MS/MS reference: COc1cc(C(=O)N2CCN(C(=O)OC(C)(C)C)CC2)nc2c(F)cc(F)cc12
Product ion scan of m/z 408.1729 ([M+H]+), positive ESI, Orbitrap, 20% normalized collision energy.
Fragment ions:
       m/z    rel_int        ion
--------------------------------
  265.0782       16.1 C13H11F2N2O2+
  290.1100        3.2 C15H14F2N3O+
  308.1207       78.3 C15H16F2N3O2+
  352.1103      100.0 C16H16F2N3O4+
